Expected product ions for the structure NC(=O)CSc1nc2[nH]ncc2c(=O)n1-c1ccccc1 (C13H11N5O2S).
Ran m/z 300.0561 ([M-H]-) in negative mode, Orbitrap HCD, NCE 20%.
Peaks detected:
300.0550: 1000 [C13H10N5O2S-]
226.0725: 912
211.0616: 288 [C11H7N4O-]
181.0181: 157 [C6H5N4OS-]
227.0565: 112
257.0491: 50 [C12H9N4OS-]
283.0286: 41 [C13H7N4O2S-]
206.9973: 22 [C7H3N4O2S-]
243.0335: 20 [C11H7N4OS-]
